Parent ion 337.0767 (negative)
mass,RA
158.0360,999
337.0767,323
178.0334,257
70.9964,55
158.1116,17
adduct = [M-H]-
formula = C17H14N4O2S
precursor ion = C17H13N4O2S-
smiles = Cc1ccc(-c2nc(C)c(C(=O)Nc3ccc4c[nH]nc4c3)s2)o1
instrument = Bruker timsTOF Pro 2
collision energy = 20 eV
ccs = 187.1
